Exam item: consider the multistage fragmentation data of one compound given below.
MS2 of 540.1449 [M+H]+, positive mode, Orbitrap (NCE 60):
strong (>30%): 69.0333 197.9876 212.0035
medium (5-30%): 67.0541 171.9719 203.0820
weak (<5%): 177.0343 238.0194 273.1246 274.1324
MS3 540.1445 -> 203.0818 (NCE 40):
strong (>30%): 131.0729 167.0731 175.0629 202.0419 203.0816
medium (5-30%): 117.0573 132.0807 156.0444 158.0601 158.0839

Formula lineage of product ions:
C28H28Cl2N3O4+ -(C17H17Cl2NO2)-> C11H11N2O2+
Formula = C28H27Cl2N3O4
Smiles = Cn1cc(C(=O)O)c2ccc(N3CCC(OCc4c(-c5c(Cl)cccc5Cl)noc4C4CC4)CC3)cc21
